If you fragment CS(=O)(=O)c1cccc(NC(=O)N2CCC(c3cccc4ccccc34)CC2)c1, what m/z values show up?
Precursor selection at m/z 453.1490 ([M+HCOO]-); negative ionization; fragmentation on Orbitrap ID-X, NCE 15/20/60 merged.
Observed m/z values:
41.998 32 CNO-
63.962 35 O2S-
78.986 52 CH3O2S-
117.022 83 C7H3NO-
132.045 201 C8H6NO-
133.017 86
170.028 73 C7H8NO2S-
180.984 68 C7H3NO3S-
196.008 197 C8H6NO3S-
407.143 999 C23H23N2O3S-
